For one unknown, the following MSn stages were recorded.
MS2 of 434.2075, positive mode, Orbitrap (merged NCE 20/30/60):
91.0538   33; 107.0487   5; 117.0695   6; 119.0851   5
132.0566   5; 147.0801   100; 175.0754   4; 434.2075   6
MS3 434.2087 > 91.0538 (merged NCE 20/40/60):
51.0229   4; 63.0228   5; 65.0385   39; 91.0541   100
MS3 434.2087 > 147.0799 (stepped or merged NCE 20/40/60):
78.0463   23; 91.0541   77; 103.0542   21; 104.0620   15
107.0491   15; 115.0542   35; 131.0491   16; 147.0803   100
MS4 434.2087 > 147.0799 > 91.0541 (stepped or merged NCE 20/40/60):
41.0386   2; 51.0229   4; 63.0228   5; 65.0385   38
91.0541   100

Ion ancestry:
C25H28N3O4+ -(C18H21N3O4)-> C7H7+
C25H28N3O4+ -(C15H17N3O3)-> C10H11O+ -(C3H4O)-> C7H7+
1. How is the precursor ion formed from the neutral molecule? [M+H]+
2. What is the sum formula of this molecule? C25H27N3O4
3. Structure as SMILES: COc1ccc(C2(C(=O)N3CCCC(c4noc(-c5cccc(OC)c5)n4)C3)CC2)cc1
4. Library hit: 3-[5-(3-METHOXYPHENYL)-1,2,4-OXADIAZOL-3-YL]-1-[1-(4-METHOXYPHENYL)CYCLOPROPANECARBONYL]PIPERIDINE
